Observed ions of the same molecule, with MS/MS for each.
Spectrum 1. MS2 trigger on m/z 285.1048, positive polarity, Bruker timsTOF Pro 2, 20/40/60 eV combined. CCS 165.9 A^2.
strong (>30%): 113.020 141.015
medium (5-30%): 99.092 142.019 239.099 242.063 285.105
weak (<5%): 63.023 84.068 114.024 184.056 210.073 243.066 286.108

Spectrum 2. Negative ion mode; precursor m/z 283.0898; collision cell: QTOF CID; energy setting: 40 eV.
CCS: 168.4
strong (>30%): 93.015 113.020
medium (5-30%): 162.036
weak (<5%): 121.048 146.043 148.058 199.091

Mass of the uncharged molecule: 284.0975 from 285.1048 as [M+H]+, 284.0971 from 283.0898 as [M-H]-.
Formula	C13H14F2N2O3
Fragments	from the [M+H]+ precursor, 242.063 C11H10F2NO3+, 239.099 C12H13F2N2O+, 141.015 C7H3F2O+, 113.020 C6H3F2+, 99.092 C5H11N2+
Smiles	O=C(O)CN1CCN(C(=O)c2ccc(F)cc2F)CC1
